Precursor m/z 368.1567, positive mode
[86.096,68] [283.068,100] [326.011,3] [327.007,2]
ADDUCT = [M+H]+
FORMULA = C21H19F2N3O
FRAGMENTS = 283.068 C16H9F2N2O+; 86.096 C5H12N+
SMILES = O=C(c1cnc2ccc(F)cc2c1Nc1cccc(F)c1)N1CCCCC1
INSTRUMENT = Orbitrap ID-X
COLLISION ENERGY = NCE 45
